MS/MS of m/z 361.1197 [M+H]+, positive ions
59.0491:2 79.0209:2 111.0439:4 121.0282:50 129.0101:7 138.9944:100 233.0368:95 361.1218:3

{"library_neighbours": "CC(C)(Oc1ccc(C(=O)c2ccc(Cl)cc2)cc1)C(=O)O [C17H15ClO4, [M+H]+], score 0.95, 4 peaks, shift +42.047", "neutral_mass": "360.1128", "formula": "C20H21ClO4", "precursor_ion": "C20H22ClO4+", "fragments": "233.0368 C13H10ClO2+; 138.9944 C7H4ClO+; 121.0282 C7H5O2+", "class": "Benzene and substituted derivatives / Benzophenones", "smiles": "CC(C)OC(=O)C(C)(C)Oc1ccc(C(=O)c2ccc(Cl)cc2)cc1", "name": "fenofibrate", "instrument": "Orbitrap ID-X", "collision_energy": "NCE 20/30/60 merged"}
